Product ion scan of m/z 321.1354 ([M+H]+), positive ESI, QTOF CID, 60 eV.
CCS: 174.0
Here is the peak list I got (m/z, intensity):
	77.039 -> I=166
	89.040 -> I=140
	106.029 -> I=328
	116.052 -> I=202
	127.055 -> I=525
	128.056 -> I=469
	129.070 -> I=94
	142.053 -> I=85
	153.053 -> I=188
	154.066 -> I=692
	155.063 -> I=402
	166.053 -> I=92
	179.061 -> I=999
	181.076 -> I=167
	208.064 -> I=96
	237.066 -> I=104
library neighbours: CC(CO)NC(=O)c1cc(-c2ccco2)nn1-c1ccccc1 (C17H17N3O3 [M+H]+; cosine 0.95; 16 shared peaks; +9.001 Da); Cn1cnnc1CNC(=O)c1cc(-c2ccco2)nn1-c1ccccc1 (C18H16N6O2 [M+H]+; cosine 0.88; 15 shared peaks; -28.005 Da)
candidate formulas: C18H16N4O2 (+2.5 ppm), C14H21FO7 (+3.1 ppm), C17H21ClN2O2 (-3.2 ppm), C12H23F3O4S (+3.8 ppm), C15H22F2O3S (+7.3 ppm); 50 CHNOPSFCl formulas within 10 ppm
formula: C18H16N4O2
fragments: 237.066 C14H9N2O2+, 208.064 C13H8N2O+, 181.076 C12H9N2+, 179.061 C12H7N2+, 155.063 C10H7N2+, 142.053 C9H6N2+, 77.039 C6H5+
diagnostic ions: 77.039 = phenyl
smiles: N#CCCCNC(=O)c1cc(-c2ccco2)nn1-c1ccccc1
name: N-(3-cyanopropyl)-3-(furan-2-yl)-1-phenyl-1H-pyrazole-5-carboxamide
